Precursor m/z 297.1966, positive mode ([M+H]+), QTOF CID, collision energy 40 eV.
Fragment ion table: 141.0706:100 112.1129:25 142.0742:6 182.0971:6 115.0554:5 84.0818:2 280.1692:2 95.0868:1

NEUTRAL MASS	296.1889
PRECURSOR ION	C19H25N2O+
FRAGMENTS	182.0971 C13H12N+, 141.0706 C11H9+, 112.1129 C7H14N+
FORMULA	C19H24N2O
RDBE	9
GROUPS	amide; primary amine; benzene ring; piperidine
SMILES	CC(N)C1CCCN(C(=O)Cc2cccc3ccccc23)C1
